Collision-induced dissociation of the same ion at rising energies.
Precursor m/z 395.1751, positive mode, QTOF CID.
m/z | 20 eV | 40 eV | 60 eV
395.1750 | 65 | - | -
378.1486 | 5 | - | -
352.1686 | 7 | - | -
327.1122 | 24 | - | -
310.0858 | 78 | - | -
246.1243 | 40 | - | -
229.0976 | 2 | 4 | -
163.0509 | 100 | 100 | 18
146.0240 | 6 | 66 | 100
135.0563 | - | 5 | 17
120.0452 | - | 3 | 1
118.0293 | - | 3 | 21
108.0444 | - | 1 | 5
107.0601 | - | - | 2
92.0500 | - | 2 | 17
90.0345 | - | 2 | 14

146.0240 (C8H4NO2+) becomes the base peak at high energy, while 163.0509 (C8H7N2O2+) holds that role at low energy.
{"adduct": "[M+H]+", "formula": "C18H26N4O4S", "smiles": "NC(=O)Nc1cccc(C(=O)N2CCCC(S(=O)(=O)NC3CCCC3)C2)c1"}
